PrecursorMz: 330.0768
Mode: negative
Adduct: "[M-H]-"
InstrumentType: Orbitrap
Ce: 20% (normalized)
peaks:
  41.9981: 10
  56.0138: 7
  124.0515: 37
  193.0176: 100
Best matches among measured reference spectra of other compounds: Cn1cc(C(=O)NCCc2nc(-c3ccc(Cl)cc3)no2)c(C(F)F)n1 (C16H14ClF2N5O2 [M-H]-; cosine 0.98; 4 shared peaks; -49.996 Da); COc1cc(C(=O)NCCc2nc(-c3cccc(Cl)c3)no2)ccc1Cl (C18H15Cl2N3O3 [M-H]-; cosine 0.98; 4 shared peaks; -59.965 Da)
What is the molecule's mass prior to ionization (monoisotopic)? 331.0836
Formula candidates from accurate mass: C15H14ClN5O2 (+1.4 ppm), C12H15ClFN5O3 (-2.0 ppm), C13H13N7O2S (-3.2 ppm); 39 CHNOPSFCl formulas within 5 ppm
Which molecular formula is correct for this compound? C15H14ClN5O2
Major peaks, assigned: 193.0176 C9H6ClN2O-, 124.0515 C5H6N3O-, 41.9981 CNO-
What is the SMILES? Cn1nccc1C(=O)NCCc1nc(-c2cccc(Cl)c2)no1
